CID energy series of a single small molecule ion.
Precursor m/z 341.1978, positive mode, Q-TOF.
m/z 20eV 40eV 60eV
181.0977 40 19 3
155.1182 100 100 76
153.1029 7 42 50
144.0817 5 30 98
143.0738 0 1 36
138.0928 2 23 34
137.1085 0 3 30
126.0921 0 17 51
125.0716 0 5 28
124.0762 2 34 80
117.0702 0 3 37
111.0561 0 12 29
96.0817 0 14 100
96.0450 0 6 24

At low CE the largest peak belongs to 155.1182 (C8H15N2O+); by high CE, 96.0817 (C6H10N+) is largest.
Adduct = [M+H]+
Fragments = 181.0977 C9H13N2O2+; 155.1182 C8H15N2O+; 153.1029 C8H13N2O+; 144.0817 C10H10N+; 143.0738 C10H9N+; 138.0928 C8H12NO+; 137.1085 C8H13N2+; 126.0921 C7H12NO+
Formula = C19H24N4O2
Smiles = CN1CC2C(CCCN2C(=O)NCCc2cccc3[nH]ccc23)C1=O
Name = (4aR,7aS)-N-[2-(1H-indol-4-yl)ethyl]-6-methyl-5-oxo-octahydro-1H-pyrrolo[3,4-b]pyridine-1-carboxamide
